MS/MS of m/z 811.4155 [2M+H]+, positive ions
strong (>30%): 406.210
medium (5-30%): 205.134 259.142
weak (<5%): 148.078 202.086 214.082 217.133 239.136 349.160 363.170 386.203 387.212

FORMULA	C22H26F3N3O
FRAGMENTS	406.210 C22H27F3N3O+; 259.142 C13H18F3N2+; 205.134 C12H17N2O+
GROUPS	amide; tertiary amine; benzene ring; pyridine; trifluoromethyl
SMILES	Cc1cncc(CCC(=O)N2CCCN(Cc3ccc(C(F)(F)F)cc3)CC2)c1
INSTRUMENT	Bruker timsTOF Pro 2
COLLISION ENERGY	60 eV
CCS	267.8
